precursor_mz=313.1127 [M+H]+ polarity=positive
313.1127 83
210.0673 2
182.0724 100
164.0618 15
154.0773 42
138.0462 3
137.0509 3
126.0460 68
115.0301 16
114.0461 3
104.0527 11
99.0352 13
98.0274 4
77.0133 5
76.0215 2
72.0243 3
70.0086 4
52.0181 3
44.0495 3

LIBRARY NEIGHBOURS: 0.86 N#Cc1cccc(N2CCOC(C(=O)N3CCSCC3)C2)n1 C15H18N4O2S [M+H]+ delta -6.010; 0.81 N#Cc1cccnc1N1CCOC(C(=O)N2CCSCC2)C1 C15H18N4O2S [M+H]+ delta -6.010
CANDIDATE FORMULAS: C13H17FN4O2S (-0.6 ppm), C7H16F4N4O5 (-0.8 ppm), C8H17F5N4OS (+3.5 ppm); 23 CHNOPSFCl formulas within 5 ppm
FORMULA: C13H17FN4O2S
PRECURSOR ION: C13H18FN4O2S+
FRAGMENTS: 182.0724 C8H9FN3O+, 164.0618 C8H7FN3+, 154.0773 C7H9FN3+, 138.0462 C6H5FN3+, 126.0460 C5H5FN3+, 104.0527 C4H10NS+, 99.0352 C4H4FN2+, 77.0133 C4HN2+
SMILES: O=C(C1CN(c2ncc(F)cn2)CCO1)N1CCSCC1
NAME: 4-(5-fluoropyrimidin-2-yl)-2-(thiomorpholine-4-carbonyl)morpholine
INSTRUMENT: Orbitrap ID-X, MSn scans merged into one pseudo-MS2
COLLISION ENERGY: stepped or merged NCE 20/30/40/60
